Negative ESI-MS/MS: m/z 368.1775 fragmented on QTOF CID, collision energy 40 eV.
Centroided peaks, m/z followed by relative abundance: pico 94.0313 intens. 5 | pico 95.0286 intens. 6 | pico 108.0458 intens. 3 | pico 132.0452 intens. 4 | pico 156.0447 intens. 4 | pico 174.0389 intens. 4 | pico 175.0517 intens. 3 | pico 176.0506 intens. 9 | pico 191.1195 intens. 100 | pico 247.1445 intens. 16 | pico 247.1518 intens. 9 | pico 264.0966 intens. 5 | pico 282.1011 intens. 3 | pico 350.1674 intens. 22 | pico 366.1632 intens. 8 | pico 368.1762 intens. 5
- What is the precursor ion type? [M-H]-
- Neutral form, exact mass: 369.1853
- Which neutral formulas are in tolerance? C21H24FN3O2 (-1.3 ppm), C12H27N5O8 (-3.2 ppm), C16H27F4N3S (-3.8 ppm), C17H20FN9 (+6.0 ppm); 48 CHNOPSFCl formulas within 10 ppm
- Based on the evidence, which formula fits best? C21H24FN3O2
- Annotate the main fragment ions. 350.1674 C21H21FN3O-; 264.0966 C16H11FN3-; 191.1195 C11H15N2O-; 132.0452 C8H6NO-; 95.0286 C6H4F-
- Output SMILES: CC1CN(c2ccc(C(=O)NC3(c4cccc(F)c4)CC3)cn2)CC(C)O1
- Best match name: 6-(2,6-dimethylmorpholin-4-yl)-N-[1-(3-fluorophenyl)cyclopropyl]pyridine-3-carboxamide
